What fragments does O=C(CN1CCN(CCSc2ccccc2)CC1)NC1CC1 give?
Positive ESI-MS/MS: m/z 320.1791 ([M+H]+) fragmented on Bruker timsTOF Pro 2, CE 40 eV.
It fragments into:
137.043 | 1.000 C8H9S+; 109.011 | 0.842 C6H5S+; 135.027 | 0.517 C8H7S+; 103.055 | 0.068; 104.063 | 0.045
125.108 | 0.040 C7H13N2+; 235.127 | 0.039 C13H19N2S+; 98.085 | 0.033 C5H10N2+; 91.055 | 0.026; 126.116 | 0.023 C7H14N2+
Collision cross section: 177.3
